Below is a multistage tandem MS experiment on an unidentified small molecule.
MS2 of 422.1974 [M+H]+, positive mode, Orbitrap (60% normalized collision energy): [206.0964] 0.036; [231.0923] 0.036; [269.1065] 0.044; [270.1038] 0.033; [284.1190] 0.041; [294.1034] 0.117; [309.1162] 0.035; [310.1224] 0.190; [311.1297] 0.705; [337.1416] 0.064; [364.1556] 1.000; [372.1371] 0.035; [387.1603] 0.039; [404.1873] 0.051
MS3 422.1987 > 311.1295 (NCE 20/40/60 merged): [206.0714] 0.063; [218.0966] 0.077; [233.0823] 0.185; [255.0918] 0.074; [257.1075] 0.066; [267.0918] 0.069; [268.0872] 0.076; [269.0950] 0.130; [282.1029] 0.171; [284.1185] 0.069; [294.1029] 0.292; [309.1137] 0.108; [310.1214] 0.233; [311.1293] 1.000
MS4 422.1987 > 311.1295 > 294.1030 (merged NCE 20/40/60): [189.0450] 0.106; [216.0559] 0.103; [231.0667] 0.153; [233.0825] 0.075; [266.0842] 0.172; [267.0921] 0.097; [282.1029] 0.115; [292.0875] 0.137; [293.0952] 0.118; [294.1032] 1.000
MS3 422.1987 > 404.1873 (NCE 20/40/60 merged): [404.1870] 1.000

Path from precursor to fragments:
C26H24N5O+ -(C6H9NO)-> C20H15N4+ -(H3N)-> C20H12N3+
C26H24N5O+ -(H2O)-> C26H22N5+
1. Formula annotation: C26H23N5O
2. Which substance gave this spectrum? Linsitinib
3. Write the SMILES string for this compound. CC1(O)CC(c2nc(-c3ccc4ccc(-c5ccccc5)nc4c3)c3c(N)nccn23)C1
